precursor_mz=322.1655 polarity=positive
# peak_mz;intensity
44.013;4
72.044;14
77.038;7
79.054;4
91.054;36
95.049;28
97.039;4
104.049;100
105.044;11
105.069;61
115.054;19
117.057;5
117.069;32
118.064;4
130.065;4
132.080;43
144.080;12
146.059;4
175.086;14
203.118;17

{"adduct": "[M+H]+", "candidate_formulas": "C18H19N5O (-2.3 ppm), C10H21ClFN9 (-3.2 ppm), C12H24ClF4N3 (-3.9 ppm), C15H28FNOS2 (-4.4 ppm), C12H24ClN5O3 (+4.5 ppm); 12 CHNOPSFCl formulas within 5 ppm", "formula": "C18H19N5O", "fragments": "203.118 C12H15N2O+, 132.080 C9H10N+, 117.069 C9H9+, 115.054 C9H7+, 104.049 C7H6N+", "smiles": "CCC(=NNC(=O)CCn1nnc2ccccc21)c1ccccc1", "instrument": "Orbitrap ID-X", "collision_energy": "NCE 60%"}
